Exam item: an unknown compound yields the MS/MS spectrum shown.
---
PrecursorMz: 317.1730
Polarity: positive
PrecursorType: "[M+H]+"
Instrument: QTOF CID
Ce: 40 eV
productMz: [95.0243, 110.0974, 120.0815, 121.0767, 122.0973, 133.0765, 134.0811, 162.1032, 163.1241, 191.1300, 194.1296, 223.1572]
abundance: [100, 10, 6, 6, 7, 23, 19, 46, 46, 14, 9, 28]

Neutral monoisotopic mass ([M+H]+): 317.1730 - 1.0073 = 316.1657 Da
Got 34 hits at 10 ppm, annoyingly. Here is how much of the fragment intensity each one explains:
C12H21FN6O3 -0.6 ppm, 100%
C13H25N4O3P -2.2 ppm, 100%
C15H20N6O2 +3.0 ppm, 100%
Tie-break: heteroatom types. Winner C15H20N6O2 (+3.0 ppm, RDBE 9); runner-up C12H21FN6O3 needs more element kinds.
Can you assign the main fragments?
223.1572 C11H19N4O+, loss of C4H2N2O
191.1300 C10H15N4+, loss of C5H6N2O2
162.1032 C9H12N3+, loss of C6H9N3O2
133.0765 C8H9N2+, loss of C7H12N4O2
95.0243 C4H3N2O+, loss of C11H18N4O
Q: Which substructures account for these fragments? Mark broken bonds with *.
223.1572 *N1CC(c2nc(COC)n[nH]2)C(C2CC2)C1
191.1300 *Cc1n[nH]c(C2CN(*)CC2C2CC2)n1
95.0243 *C(=O)c1cn[nH]c1
Candidate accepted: COCc1n[nH]c(C2CN(C(=O)c3cn[nH]c3)CC2C2CC2)n1, C15H20N6O2.
